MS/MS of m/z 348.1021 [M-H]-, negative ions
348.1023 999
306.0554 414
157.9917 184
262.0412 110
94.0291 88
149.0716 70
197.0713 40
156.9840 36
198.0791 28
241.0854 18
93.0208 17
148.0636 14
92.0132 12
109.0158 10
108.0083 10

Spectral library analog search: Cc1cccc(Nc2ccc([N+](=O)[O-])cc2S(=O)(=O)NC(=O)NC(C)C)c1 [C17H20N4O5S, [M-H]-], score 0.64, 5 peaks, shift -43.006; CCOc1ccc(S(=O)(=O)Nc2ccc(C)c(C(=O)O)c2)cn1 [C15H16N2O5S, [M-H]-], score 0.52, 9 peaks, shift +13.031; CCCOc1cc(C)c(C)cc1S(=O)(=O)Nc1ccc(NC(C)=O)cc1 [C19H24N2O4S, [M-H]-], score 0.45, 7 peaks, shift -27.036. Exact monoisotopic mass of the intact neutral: 349.1096. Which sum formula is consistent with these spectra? C16H19N3O4S. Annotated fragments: 306.0554 C13H12N3O4S-; 157.9917 C5H4NO3S-; 156.9840 C5H3NO3S-; 149.0716 C8H9N2O-; 94.0291 C5H4NO-. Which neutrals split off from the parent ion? C3H6 (propene) to 306.0554. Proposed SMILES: CC(C)Oc1ccc(S(=O)(=O)Nc2ccc(CC(N)=O)cc2)cn1. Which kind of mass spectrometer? Bruker timsTOF Pro 2. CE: stepped 20/40/60 eV. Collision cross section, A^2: 200.7.
